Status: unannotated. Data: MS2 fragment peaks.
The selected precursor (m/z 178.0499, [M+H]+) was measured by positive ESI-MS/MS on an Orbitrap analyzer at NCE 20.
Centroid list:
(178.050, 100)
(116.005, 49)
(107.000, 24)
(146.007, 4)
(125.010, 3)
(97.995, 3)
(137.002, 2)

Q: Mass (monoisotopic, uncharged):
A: 177.0426
Q: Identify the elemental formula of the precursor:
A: C9H8NO3+
Q: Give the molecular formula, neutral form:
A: C9H7NO3
Q: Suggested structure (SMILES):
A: Cc1nc2cc(C(=O)O)ccc2o1
